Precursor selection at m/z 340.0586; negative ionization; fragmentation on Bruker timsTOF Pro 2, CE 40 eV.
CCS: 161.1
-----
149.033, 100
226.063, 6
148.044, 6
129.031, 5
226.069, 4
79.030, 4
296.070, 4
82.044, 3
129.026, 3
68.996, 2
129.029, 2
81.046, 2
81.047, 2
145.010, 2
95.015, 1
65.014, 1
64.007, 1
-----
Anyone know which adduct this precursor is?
[M-H]-
Give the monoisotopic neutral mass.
341.0657
What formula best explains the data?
C11H14F3N3O4S
How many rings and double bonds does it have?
5
Structural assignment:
Cn1ncc(S(=O)(=O)N2CCCC(C(=O)O)C2)c1C(F)(F)F
